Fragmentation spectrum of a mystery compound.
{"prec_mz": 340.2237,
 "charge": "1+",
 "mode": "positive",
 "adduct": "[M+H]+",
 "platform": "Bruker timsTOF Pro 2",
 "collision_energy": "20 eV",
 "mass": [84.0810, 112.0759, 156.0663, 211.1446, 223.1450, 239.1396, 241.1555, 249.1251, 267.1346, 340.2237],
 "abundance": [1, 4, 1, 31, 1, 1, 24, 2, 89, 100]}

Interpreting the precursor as [M+H]+ gives M = 340.2237 - 1.0073, i.e. 339.2164 Da.
Note: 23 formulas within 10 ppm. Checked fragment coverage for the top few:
C10H29N9O2S -0.2 ppm, 100%
C17H29N3O4 +1.8 ppm, 99%
C15H34NO5P -3.1 ppm, 97%
Coverage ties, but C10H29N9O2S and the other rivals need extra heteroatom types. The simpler C17H29N3O4 is right (+1.8 ppm; RDBE 5).
Peak-by-peak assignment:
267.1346 C13H19N2O4+, loss of C4H11N
241.1555 C12H21N2O3+, loss of C5H9NO
211.1446 C11H19N2O2+, loss of C6H11NO2
112.0759 C6H10NO+, loss of C11H20N2O3
The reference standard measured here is 1-{1-[(2-methylpropyl)carbamoyl]piperidine-3-carbonyl}piperidine-4-carboxylic acid, C17H29N3O4, CC(C)CNC(=O)N1CCCC(C(=O)N2CCC(C(=O)O)CC2)C1.
